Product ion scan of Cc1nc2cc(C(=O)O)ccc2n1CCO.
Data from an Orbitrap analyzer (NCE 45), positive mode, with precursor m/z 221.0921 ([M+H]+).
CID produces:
177.066|100
133.076|33
92.049|16
221.092|13
45.034|12
131.060|5
159.055|3
203.082|2
